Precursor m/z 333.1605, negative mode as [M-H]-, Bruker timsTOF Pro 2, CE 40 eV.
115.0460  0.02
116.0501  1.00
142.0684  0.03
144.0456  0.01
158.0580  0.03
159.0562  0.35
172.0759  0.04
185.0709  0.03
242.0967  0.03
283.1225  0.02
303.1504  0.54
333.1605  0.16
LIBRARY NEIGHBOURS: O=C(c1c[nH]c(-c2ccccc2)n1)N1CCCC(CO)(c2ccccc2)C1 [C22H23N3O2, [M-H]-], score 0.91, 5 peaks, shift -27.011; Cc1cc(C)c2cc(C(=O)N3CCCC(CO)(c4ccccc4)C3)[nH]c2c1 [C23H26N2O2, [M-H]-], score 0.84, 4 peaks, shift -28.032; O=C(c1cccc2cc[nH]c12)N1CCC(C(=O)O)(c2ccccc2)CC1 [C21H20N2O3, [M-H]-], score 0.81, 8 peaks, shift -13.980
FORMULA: C21H22N2O2
NEUTRAL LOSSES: CH2O (formaldehyde) to 303.1504
GROUPS: amide; alcohol; benzene ring; indole; piperidine
SMILES: O=C(c1cc2ccccc2[nH]1)N1CCC(c2ccccc2CO)CC1
